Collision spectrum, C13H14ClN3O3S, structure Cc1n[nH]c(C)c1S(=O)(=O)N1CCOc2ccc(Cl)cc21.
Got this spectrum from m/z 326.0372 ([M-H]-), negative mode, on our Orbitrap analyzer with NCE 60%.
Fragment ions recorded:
mz  Relative intensity  label
158.0149  295
126.0430  27
110.0481  495
109.0401  52
95.0610  54  C5H7N2-
94.0531  1000  C5H6N2-
79.9569  20  O3S-
63.9619  52  O2S-
55.0184  165
41.9981  56
